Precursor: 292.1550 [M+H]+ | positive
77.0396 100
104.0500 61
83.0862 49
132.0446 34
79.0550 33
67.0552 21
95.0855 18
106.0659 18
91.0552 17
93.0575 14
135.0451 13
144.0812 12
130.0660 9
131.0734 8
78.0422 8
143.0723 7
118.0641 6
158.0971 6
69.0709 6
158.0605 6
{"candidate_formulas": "C16H21NO4 (+2.3 ppm), C17H17N5 (-2.3 ppm), C14H18FN5O (-6.2 ppm), C17H22FNS (+7.0 ppm); 17 CHNOPSFCl formulas within 10 ppm", "formula": "C16H21NO4", "diagnostic_ions": "77.0396 = phenyl", "groups": "carboxylic acid; amide; benzene ring", "name": "rac-2-methyl-5-[(2R,3R)-3-(propan-2-yl)oxolane-2-amido]benzoic acid", "smiles": "Cc1ccc(NC(=O)C2OCCC2C(C)C)cc1C(=O)O", "instrument": "Bruker timsTOF Pro 2", "collision_energy": "60 eV", "ccs": "172.1"}
